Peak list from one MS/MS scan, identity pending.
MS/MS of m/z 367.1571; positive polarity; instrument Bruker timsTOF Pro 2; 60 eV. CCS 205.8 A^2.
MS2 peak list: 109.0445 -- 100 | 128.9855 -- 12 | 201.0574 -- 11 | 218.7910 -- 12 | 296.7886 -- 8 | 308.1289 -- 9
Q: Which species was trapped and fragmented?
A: [M+H]+
Q: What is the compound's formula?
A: C20H19FN4O2
Q: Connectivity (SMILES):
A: Cc1c(C(=O)O)nnn1-c1cccc2c1CCN(Cc1ccccc1F)C2
